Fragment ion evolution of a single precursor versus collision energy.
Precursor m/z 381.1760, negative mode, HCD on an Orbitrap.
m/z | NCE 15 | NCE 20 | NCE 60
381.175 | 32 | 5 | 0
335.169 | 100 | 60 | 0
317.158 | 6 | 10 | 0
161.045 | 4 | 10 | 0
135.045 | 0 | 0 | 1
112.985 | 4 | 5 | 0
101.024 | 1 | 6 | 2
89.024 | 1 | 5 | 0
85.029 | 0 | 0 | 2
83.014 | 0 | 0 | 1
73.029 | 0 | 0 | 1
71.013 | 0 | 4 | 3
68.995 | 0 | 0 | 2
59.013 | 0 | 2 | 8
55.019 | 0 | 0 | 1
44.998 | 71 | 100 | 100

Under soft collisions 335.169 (C15H27O8-) leads; under hard collisions 44.998 (CHO2-) leads.
Identify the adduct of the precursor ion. [M+HCOO]-. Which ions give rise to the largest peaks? 335.169 C15H27O8-, 44.998 CHO2-. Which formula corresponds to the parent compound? C15H28O8. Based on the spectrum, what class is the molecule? Lipids and lipid-like molecules > Fatty Acyls > Fatty acyl glycosides. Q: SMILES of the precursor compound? C=CC(CO)C(CCO)CCOC1OC(CO)C(O)C(O)C1O.
